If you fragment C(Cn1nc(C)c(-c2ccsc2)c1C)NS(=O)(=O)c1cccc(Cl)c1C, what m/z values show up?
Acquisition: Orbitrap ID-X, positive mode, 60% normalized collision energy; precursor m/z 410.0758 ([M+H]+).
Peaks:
125.015   100 C7H6Cl+ / 141.010   12 / 143.026   13 / 153.021   40 / 178.056   11 C9H10N2S+ / 179.064   58 C9H11N2S+ / 188.977   9 C7H6ClO2S+ / 191.064   58 C10H11N2S+
